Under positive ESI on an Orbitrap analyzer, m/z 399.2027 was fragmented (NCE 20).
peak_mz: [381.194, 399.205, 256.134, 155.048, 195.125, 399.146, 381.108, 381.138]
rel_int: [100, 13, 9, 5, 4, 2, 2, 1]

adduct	[M+H]+
candidate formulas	C21H26N4O4 (0.0 ppm), C14H26N10O2S (-1.7 ppm), C14H32ClN6O3P (-2.0 ppm), C20H29F2N2O2P (+4.9 ppm); 43 CHNOPSFCl formulas within 5 ppm
formula	C21H26N4O4
neutral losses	H2O (water) to 381.194
groups	amide; benzene ring; pyrrolidine; pyrazole
smiles	CC(=O)Nc1cnn(C2CCN(C(=O)COc3cccc4c3OC(C)(C)C4)C2)c1
